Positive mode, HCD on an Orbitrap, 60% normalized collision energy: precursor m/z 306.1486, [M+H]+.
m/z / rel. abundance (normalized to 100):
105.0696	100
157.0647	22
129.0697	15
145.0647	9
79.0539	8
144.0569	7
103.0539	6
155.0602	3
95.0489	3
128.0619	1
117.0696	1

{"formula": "C20H19NO2", "smiles": "CC(NC(=O)COc1cccc2ccccc12)c1ccccc1"}
